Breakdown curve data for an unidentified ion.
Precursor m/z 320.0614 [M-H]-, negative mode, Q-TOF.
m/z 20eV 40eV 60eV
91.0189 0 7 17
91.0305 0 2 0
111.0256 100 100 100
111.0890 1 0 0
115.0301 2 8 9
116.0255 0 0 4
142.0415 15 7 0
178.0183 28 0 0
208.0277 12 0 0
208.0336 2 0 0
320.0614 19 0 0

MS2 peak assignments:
208.0277 C9H7ClN3O-; 142.0415 C8H4N3-; 111.0256 C6H4FO-; 91.0189 C6H3O-
Molecular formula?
C15H13ClFN3O2
Write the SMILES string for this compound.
N#Cc1cnc(NCC(O)COc2ccc(F)cc2)c(Cl)c1
